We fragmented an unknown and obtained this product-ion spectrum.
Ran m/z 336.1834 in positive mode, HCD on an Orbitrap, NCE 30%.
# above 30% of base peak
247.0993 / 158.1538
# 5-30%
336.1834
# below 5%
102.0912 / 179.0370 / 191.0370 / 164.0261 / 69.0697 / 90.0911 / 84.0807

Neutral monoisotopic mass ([M+H]+): 336.1834 - 1.0073 = 335.1761 Da
Formula: C18H26ClN3O, -0.9 ppm, RDBE 7 (one of 14 candidates at 5 ppm).
Interpreting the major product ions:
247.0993 C14H16ClN2+, loss of C4H11NO
179.0370 C9H8ClN2+, loss of C9H19NO
158.1538 C9H20NO+, loss of C9H7ClN2
102.0912 C5H12NO+, loss of C13H15ClN2
Q: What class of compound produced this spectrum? Quinolines and derivatives / Aminoquinolines and derivatives
The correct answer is Hydroxychloroquine, C18H26ClN3O, SMILES c1cnc2cc(Cl)ccc2c1NC(C)CCCN(CC)CCO.
